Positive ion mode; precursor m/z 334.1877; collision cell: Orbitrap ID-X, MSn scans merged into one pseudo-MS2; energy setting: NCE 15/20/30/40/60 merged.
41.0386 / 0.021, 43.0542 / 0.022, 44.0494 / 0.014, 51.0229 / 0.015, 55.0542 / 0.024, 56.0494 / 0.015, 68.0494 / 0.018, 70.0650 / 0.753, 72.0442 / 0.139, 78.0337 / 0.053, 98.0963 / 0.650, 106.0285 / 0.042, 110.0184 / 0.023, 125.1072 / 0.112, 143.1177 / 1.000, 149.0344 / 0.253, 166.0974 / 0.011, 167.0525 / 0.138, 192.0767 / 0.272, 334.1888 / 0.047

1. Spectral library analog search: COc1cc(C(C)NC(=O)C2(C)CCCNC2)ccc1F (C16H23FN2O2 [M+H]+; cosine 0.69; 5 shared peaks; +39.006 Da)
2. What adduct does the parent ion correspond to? [M+H]+
3. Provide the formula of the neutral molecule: C16H23N5O3
4. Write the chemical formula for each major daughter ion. 192.0767 C9H10N3O2+, 149.0344 C7H5N2O2+, 143.1177 C7H15N2O+, 98.0963 C6H12N+, 70.0650 C4H8N+
5. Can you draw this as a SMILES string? CCN1CCCC(NC(=O)Nc2ccc(C(=O)N(C)C)cn2)C1=O
6. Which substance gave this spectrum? 6-{[(1-ethyl-2-oxopiperidin-3-yl)carbamoyl]amino}-N,N-dimethylpyridine-3-carboxamide
